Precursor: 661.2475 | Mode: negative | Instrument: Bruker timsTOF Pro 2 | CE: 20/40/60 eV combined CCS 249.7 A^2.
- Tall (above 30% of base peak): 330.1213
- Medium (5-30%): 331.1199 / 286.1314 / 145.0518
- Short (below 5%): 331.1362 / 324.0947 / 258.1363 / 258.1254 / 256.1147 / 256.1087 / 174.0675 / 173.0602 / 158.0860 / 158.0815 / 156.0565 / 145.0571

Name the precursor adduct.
[2M-H]-
Which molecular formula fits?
C15H17N5O4
What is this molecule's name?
2-[N-(oxan-4-yl)-1-[4-(1H-1,2,3,4-tetrazol-1-yl)phenyl]formamido]acetic acid
Structure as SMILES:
O=C(O)CN(C(=O)c1ccc(-n2cnnn2)cc1)C1CCOCC1
